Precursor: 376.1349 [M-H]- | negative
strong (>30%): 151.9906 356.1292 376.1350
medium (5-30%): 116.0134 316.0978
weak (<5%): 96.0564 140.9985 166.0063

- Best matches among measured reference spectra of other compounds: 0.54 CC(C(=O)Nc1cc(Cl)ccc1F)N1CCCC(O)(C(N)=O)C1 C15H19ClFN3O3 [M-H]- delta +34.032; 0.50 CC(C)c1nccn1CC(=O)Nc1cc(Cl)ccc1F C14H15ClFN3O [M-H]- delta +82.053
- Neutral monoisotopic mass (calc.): 377.1419
- Give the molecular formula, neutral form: C18H21ClFN5O
- Annotated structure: O=C(CN1CCCC(c2nncn2C2CC2)C1)Nc1cc(Cl)ccc1F
- Which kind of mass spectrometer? Bruker timsTOF Pro 2
- Collision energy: stepped 20/40/60 eV
- Collision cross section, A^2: 185.9
